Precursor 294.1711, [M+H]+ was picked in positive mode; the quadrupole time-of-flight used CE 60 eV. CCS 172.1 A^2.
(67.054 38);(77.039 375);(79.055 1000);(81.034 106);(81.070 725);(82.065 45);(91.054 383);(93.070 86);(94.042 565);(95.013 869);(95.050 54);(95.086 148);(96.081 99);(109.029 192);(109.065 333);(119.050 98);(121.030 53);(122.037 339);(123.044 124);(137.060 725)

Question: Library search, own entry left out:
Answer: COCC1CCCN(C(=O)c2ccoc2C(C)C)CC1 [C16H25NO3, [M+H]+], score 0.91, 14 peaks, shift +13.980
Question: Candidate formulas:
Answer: C13H24FNO5 (-0.1 ppm), C16H23NO4 (+3.8 ppm), C14H25F2NOS (+4.5 ppm), C10H24N5O3P (+7.3 ppm), C9H20FN7O3 (+9.1 ppm); 15 CHNOPSFCl formulas within 10 ppm
Question: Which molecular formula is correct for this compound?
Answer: C16H23NO4
Question: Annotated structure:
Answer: CC(C)c1occc1C(=O)N1CCC(CCC(=O)O)CC1
